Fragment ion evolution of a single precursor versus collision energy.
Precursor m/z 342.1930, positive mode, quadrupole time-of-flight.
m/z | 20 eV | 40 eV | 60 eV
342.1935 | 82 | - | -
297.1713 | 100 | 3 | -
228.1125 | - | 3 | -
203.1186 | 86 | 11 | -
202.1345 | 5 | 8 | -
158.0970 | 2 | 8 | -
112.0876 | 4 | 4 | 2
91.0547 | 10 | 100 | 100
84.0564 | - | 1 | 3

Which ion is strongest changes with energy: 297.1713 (C17H21N4O+) at the low end, 91.0547 (C7H7+) at the high end.
Ion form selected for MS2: [M+H]+
Major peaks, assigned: 297.1713 C17H21N4O+, 203.1186 C12H15N2O+, 91.0547 C7H7+
Molecular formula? C18H23N5O2
Assigned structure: CCn1nccc1NC(=O)C1CCC(C(N)=O)N1Cc1ccccc1
